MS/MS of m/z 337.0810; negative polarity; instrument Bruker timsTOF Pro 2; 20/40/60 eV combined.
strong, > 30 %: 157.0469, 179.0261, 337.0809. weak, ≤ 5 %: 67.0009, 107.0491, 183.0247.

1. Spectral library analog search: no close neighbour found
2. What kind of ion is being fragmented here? [M-H]-
3. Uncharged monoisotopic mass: 338.0878
4. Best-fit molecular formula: C16H13F3N2O3
5. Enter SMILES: NC(=O)c1cc(NC(=O)Cc2cccc(OC(F)F)c2)ccc1F
